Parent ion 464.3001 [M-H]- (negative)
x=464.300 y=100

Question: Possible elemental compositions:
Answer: C20H44N5O5P (-1.4 ppm), C26H43NO6 (-3.6 ppm), C22H40ClN9 (-4.6 ppm); 20 CHNOPSFCl formulas within 5 ppm
Question: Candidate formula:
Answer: C26H43NO6
Question: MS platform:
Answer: Orbitrap ID-X
Question: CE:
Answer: NCE 20
